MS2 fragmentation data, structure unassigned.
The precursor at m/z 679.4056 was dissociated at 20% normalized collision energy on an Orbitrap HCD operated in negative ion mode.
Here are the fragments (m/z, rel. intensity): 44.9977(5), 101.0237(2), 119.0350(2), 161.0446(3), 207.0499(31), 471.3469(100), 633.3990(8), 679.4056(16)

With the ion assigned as [M+HCOO]-, the free molecule has mass 679.4056 - 44.9982 = 634.4074.
5 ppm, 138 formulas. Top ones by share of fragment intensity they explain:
C26H56F2N6O9 -0.5 ppm, 100%
C35H53F3N4O3 +0.7 ppm, 100%
C30H51FN10O4 -0.8 ppm, 100%
C33H50N10O3 +1.0 ppm, 100%
C36H58O9 -1.1 ppm, 100%
Result: C36H58O9 (-1.1 ppm, RDBE 8). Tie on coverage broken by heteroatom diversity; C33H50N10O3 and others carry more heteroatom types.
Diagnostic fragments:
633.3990 C36H57O9-, loss of formic acid from the adduct (CH2O2)
471.3469 C30H47O4-, loss of C7H12O7
207.0499 C7H11O7-, loss of C30H48O4
44.9977 CHO2-, loss of C36H58O9
Matched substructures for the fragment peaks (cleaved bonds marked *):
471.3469 *OC(=O)C12CCC(C)(C)CC1C1=CCC3C4(C)CCC(O)C(C)(CO)C4CCC3(C)C1(C)CC2
207.0499 *C(=O)OC1OC(CO)C(O)C(O)C1O
In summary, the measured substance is CC1(C)CCC2(C(=O)OC3OC(CO)C(O)C(O)C3O)CCC3(C)C(=CCC4C5(C)CCC(O)C(C)(CO)C5CCC43C)C2C1, of composition C36H58O9.
What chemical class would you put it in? Prenol lipids
